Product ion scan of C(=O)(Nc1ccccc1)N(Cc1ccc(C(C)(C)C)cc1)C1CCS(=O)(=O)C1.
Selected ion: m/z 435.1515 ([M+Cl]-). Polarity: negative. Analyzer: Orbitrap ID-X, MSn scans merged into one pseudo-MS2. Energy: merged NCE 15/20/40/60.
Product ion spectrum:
{"mass_to_charge": [92.0505, 188.1078, 281.1658, 399.1751, 435.1522],
 "rel": [100, 4, 30, 12, 3],
 "label": ["C6H6N-", "C12H14NO-", "C18H21N2O-", "C22H27N2O3S-", ""]}
